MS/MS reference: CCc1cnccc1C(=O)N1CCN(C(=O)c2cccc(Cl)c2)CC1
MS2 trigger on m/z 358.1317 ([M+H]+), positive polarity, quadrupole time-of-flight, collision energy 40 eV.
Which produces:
134.0605  100%
358.1326  89%
138.9949  69%
108.0814  56%
106.0656  36%
208.0534  14%
111.0003  9%
93.0580  8%
152.0712  8%
177.1026  6%
196.0527  4%
182.0373  4%
